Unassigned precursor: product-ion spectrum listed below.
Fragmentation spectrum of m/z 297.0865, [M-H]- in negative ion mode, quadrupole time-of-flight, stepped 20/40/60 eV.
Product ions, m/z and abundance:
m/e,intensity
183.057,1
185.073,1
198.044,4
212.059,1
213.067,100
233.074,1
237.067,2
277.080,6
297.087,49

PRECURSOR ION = C14H12F3N2O2-
FRAGMENTS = 277.080 C14H11F2N2O2-, 213.067 C12H9N2O2-, 198.044 C11H6N2O2-
NEUTRAL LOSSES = FH (hydrogen fluoride) to 277.080
FORMULA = C14H13F3N2O2
SMILES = Cc1coc(-c2cc(NC(=O)CC(F)(F)F)ccc2C)n1
